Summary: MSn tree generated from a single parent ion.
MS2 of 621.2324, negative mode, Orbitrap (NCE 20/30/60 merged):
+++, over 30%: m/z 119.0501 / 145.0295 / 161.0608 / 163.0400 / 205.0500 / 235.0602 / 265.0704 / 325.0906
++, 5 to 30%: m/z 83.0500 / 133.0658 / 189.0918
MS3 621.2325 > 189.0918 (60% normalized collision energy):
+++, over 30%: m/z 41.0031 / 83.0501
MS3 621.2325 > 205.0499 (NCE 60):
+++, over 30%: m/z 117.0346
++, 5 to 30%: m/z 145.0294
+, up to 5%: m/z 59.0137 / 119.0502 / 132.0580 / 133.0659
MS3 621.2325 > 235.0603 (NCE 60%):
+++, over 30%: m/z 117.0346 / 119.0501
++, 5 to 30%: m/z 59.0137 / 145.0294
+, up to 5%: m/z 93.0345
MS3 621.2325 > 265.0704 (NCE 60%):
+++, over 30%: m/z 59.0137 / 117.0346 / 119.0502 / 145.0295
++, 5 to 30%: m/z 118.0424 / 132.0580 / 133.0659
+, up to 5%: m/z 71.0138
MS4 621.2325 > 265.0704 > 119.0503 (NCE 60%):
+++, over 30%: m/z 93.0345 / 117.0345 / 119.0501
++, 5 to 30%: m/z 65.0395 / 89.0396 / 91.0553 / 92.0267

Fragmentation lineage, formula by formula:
C34H37O11- -(C22H24O9)-> C12H13O2-
C34H37O11- -(C23H28O7)-> C11H9O4-
C34H37O11- -(C22H26O6)-> C12H11O5-
C34H37O11- -(C21H24O5)-> C13H13O6- -(C5H6O5)-> C8H7O-
How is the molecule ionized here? [M-H]-
Which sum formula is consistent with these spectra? C34H38O11
Report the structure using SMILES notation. Oc1ccc(CCC(=O)CC(CCc2ccc(O)cc2)OC2OC(COC(=O)C=Cc3ccc(O)cc3)C(O)C(O)C2O)cc1
